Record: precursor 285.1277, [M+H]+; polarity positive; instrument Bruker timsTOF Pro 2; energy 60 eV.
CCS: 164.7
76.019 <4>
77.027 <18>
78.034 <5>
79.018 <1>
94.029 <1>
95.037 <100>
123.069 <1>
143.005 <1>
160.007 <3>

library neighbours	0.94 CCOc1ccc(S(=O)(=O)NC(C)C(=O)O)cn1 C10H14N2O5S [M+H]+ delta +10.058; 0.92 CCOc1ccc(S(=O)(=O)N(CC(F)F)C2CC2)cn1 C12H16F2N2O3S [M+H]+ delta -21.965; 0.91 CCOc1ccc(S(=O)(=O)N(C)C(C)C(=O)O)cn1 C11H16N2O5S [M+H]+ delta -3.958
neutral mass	284.1195
candidate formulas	C13H20N2O3S (+3.4 ppm), C10H19ClF2N4O (-3.9 ppm), C16H16F4 (+5.7 ppm), C8H21ClN6OS (+6.4 ppm); 30 CHNOPSFCl formulas within 10 ppm
formula	C13H20N2O3S
precursor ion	C13H21N2O3S+
fragments	95.037 C5H5NO+, 78.034 C5H4N+, 77.027 C5H3N+, 76.019 C5H2N+
smiles	CC(C)N(C1CC1)S(=O)(=O)c1ccc(OCC)nc1
name	N-cyclopropyl-6-ethoxy-N-(propan-2-yl)pyridine-3-sulfonamide
